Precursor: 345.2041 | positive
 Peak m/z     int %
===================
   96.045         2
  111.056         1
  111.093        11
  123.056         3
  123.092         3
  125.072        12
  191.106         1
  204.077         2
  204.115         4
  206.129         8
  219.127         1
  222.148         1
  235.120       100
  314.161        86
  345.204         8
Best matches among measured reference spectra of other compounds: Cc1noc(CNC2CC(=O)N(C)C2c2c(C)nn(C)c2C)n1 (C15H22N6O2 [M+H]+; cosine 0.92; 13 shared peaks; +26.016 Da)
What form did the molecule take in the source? [M+H]+
Formula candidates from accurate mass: C17H24N6O2 (+2.2 ppm), C14H30F2N2O3S (+6.7 ppm), C25H25F (+8.1 ppm); 38 CHNOPSFCl formulas within 10 ppm
What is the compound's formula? C17H24N6O2
Annotate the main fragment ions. 314.161 C16H20N5O2+, 235.120 C11H15N4O2+, 206.129 C11H16N3O+, 125.072 C6H9N2O+, 111.093 C6H11N2+
Structure, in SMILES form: Cc1nn(C)c(C)c1C1C(NCc2nc(C3CC3)no2)CC(=O)N1C
Instrument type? Bruker timsTOF Pro 2
Energy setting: 20 eV
Collision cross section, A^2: 178.9
